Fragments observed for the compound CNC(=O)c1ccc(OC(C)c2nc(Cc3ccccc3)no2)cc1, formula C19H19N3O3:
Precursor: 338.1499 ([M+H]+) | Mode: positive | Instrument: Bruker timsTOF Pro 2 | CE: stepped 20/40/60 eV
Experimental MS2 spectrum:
strong (>30%): 91.0546 121.0290 178.0868 338.1504
medium (5-30%): 93.0338 103.0183 106.0657 133.0765 150.0918 152.0710 307.1083
Collision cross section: 175.1
